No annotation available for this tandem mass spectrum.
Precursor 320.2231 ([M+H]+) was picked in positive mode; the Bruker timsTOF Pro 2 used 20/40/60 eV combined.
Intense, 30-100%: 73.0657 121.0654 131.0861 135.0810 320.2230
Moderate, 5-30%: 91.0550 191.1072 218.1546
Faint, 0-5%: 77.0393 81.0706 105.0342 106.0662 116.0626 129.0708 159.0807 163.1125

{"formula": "C19H29NO3", "smiles": "COC(=O)C(C)(C)C(NC1CCC(OC)CC1)c1ccccc1"}
